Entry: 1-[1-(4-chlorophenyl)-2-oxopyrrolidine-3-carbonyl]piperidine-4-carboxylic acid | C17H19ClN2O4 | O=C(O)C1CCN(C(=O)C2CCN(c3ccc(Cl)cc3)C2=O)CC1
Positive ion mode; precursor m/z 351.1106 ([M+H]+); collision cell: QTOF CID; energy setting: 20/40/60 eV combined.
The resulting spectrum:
351.1112|1.000 = C17H20ClN2O4+
333.1006|0.482 = C17H18ClN2O3+
305.1058|0.915 = C16H18ClN2O2+
251.0590|0.256 = C12H12ClN2O2+
222.0323|0.540 = C11H9ClNO2+
194.0370|0.632 = C10H9ClNO+
166.0423|0.104 = C9H9ClN+
138.0114|0.224 = C7H5ClN+
131.0725|0.067 = C9H9N+
130.0868|0.140 = C6H12NO2+
130.0655|0.109 = C9H8N+
112.0761|0.239 = C6H10NO+
111.0000|0.074 = C6H4Cl+
94.0653|0.033 = C6H8N+
84.0811|0.134 = C5H10N+
